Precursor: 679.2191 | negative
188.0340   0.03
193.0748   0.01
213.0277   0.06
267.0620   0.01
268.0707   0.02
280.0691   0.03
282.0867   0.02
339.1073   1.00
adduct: [2M-H]-
neutral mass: 340.1147
formula: C15H15F3N4O2
rdbe: 9
smiles: CNC(=O)Cn1nc(NC(=O)c2ccc(C(F)(F)F)cc2)cc1C
instrument: Bruker timsTOF Pro 2
collision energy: stepped 20/40/60 eV
ccs: 242.2
